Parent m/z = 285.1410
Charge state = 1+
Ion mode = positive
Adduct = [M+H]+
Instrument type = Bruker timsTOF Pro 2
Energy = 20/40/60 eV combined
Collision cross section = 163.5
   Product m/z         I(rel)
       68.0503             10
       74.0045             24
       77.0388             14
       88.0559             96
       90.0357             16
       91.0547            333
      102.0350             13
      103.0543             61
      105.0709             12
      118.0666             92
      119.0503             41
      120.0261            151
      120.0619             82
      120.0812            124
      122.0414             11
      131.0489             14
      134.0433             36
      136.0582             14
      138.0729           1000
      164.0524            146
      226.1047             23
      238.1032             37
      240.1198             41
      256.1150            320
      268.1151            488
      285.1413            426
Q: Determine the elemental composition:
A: C14H18F2N2O2
Q: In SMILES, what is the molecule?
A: NCC(C(=O)N1CCOCC(F)(F)C1)c1ccccc1
Q: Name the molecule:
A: 3-amino-1-(6,6-difluoro-1,4-oxazepan-4-yl)-2-phenylpropan-1-one
